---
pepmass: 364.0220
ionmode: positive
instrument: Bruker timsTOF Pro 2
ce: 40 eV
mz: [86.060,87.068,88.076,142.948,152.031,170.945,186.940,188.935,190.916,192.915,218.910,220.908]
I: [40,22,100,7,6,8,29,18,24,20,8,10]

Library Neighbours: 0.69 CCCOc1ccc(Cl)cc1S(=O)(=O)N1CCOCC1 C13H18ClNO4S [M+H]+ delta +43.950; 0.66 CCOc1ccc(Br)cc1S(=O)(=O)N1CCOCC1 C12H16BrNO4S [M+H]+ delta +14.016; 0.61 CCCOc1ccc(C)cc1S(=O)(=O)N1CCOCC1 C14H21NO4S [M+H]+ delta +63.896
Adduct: [M+H]+
Formula: C13H18BrNO4S
Rdbe: 5
Smiles: CCCOc1ccc(Br)cc1S(=O)(=O)N1CCOCC1
Name: 4-(5-bromo-2-propoxybenzenesulfonyl)morpholine
